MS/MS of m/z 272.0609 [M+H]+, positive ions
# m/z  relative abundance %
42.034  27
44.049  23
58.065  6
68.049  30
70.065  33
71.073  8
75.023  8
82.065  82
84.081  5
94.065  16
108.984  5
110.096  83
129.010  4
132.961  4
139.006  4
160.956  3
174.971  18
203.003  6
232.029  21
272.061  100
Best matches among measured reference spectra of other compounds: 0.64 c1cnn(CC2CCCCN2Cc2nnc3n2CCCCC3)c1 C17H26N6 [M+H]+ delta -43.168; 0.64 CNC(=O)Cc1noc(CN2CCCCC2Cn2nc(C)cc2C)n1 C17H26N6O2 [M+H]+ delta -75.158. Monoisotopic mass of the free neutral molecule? 271.0531. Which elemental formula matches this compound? C13H15Cl2NO. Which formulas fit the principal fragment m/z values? 232.029 C10H12Cl2NO+, 174.971 C7H5Cl2O+, 110.096 C7H12N+, 82.065 C5H8N+, 70.065 C4H8N+, 68.049 C4H6N+, 44.049 C2H6N+, 42.034 C2H4N+. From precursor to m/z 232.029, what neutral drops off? C3H4. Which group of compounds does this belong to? Halobenzenes. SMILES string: C#CCN(C)CCCOc1ccc(Cl)cc1Cl. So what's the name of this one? Clorgiline. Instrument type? Orbitrap ID-X, MSn scans merged into one pseudo-MS2. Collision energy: NCE 20/30/40/45/60 merged.
